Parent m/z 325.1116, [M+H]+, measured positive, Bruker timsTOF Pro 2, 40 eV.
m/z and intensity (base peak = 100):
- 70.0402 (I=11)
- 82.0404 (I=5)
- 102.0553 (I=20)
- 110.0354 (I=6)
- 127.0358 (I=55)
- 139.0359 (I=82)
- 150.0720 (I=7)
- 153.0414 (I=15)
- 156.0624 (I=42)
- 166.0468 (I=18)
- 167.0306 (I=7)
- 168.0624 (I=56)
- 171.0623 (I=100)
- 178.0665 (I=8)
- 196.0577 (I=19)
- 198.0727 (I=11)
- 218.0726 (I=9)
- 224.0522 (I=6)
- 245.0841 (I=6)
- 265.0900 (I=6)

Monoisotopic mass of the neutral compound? 324.1034. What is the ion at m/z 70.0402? C2H4N3+. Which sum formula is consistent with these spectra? C14H14F2N4O3. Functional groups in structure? ester, amide, methoxy, benzene ring, aryl fluoride. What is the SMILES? COC(=O)C(C)(NC(=O)Cn1cncn1)c1cc(F)ccc1F. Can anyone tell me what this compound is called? methyl 2-(2,5-difluorophenyl)-2-[2-(1H-1,2,4-triazol-1-yl)acetamido]propanoate.
